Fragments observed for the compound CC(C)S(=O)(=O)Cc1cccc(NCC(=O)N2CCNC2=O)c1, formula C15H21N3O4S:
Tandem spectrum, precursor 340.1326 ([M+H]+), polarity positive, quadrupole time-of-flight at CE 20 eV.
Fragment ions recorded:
mass/charge RA [%]      Ion
===================================
232.1087    100         C12H14N3O2+
226.0903    59          C11H16NO2S+
340.1331    21          C15H22N3O4S+
127.0505    18          C5H7N2O2+
120.0813    11          C8H10N+
204.1132    5           C11H14N3O+
228.0881    4
146.0604    4           C9H8NO+
118.0654    4           C8H8N+
87.0552     3           C3H7N2O+
214.0980    2           C12H12N3O+
